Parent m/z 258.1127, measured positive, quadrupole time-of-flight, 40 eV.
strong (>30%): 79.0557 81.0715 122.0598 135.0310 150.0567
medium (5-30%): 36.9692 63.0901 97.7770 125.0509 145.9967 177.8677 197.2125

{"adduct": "[M+H-H2O]+", "neutral_mass": "275.1158", "formula": "C15H17NO4", "smiles": "COc1cc(NC(=O)C2CC=CCC2)ccc1C(=O)O", "name": "4-(cyclohex-3-ene-1-amido)-2-methoxybenzoic acid"}
